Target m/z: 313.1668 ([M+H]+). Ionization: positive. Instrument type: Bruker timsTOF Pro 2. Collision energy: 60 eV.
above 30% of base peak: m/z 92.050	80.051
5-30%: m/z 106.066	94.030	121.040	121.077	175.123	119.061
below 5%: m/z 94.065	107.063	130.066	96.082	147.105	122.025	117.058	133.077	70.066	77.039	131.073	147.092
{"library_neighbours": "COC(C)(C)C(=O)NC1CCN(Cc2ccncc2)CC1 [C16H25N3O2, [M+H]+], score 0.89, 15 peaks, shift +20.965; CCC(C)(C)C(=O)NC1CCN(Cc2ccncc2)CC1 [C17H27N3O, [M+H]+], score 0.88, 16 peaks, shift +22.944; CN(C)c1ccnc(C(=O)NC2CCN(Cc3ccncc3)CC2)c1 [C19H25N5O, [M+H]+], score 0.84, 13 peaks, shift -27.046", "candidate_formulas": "C14H21FN4O3 (-0.8 ppm), C15H25N2O3P (-2.4 ppm), C17H20N4O2 (+2.9 ppm), C16H24O6 (+7.2 ppm); 31 CHNOPSFCl formulas within 10 ppm", "formula": "C17H20N4O2", "fragments": "175.123 C11H15N2+; 121.077 C7H9N2+; 121.040 C6H5N2O+; 119.061 C7H7N2+; 106.066 C7H8N+; 94.030 C5H4NO+; 92.050 C6H6N+; 80.051 C5H6N+", "smiles": "c1ccnc(C(=O)NC2CCN(Cc3ccncc3)CC2)c1O"}
